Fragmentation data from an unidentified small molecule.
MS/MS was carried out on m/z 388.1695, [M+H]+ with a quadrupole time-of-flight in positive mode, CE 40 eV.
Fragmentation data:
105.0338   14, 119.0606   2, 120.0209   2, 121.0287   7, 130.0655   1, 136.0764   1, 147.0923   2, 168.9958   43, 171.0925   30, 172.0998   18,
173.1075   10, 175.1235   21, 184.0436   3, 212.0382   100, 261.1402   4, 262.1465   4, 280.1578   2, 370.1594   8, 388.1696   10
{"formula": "C20H25N3O3S", "smiles": "C1CCN(c2ccccc2NC(=O)c2cccc(S(=O)(=O)N(C)C)c2)CC1", "name": "3-(dimethylsulfamoyl)-N-[2-(piperidin-1-yl)phenyl]benzamide"}
